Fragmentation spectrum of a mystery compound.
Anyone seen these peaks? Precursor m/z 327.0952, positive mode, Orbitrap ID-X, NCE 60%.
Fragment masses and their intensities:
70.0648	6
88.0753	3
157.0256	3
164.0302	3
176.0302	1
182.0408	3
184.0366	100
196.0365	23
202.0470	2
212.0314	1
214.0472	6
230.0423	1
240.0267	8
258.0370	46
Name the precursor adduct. [M+H]+
Top-ranked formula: C15H13F3N2O3
Suggested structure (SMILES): CC1(O)CN(C(=O)c2cc3ccc(C(F)(F)F)cc3[nH]c2=O)C1
